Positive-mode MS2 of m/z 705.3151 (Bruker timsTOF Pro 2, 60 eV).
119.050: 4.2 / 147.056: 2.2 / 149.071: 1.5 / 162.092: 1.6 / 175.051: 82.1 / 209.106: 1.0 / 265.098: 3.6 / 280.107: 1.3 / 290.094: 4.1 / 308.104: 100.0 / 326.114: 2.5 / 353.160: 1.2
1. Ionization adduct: [2M+H]+
2. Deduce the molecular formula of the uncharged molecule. C19H20N4O3
3. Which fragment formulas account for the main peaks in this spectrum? 308.104 C17H14N3O3+, 290.094 C17H12N3O2+, 265.098 C16H13N2O2+, 175.051 C9H7N2O2+, 119.050 C8H7O+
4. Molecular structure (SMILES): CCNC(=O)c1cccc(CNC(=O)c2cn(C)nc2-c2ccoc2)c1
